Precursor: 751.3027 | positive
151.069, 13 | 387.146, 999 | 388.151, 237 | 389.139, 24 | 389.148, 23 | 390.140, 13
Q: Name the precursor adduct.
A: [2M+Na]+
Q: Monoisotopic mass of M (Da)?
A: 364.1569
Q: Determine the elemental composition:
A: C17H24N4O3S
Q: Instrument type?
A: Bruker timsTOF Pro 2
Q: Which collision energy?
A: stepped 20/40/60 eV
Q: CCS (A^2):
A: 277.5
